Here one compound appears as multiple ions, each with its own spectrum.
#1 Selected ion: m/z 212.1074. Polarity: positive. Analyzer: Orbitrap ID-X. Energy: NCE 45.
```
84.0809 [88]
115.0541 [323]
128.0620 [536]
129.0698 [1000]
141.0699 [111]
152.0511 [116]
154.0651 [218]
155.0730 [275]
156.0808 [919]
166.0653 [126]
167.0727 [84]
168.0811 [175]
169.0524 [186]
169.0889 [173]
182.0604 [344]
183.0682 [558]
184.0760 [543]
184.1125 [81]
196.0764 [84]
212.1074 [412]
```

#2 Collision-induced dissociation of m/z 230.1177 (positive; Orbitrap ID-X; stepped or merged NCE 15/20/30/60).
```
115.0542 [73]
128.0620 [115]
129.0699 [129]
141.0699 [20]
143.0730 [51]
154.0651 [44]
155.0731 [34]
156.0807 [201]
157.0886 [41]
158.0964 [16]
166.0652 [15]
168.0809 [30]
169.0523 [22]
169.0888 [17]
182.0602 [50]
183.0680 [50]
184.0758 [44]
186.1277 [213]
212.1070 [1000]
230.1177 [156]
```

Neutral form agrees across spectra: 229.1107 from 212.1074 as [M+H-H2O]+; 229.1104 from 230.1177 as [M+H]+.
formula	C14H15NO2
fragments	from the [M+H-H2O]+ precursor, 184.0760 C12H10NO+, 183.0682 C12H9NO+, 182.0604 C12H8NO+, 156.0808 C11H10N+, 155.0730 C11H9N+
smiles	CCn1cc(-c2ccccc2)c(C(=O)O)c1C
name	1-Ethyl-2-methyl-4-phenyl-1H-pyrrole-3-carboxylic acid
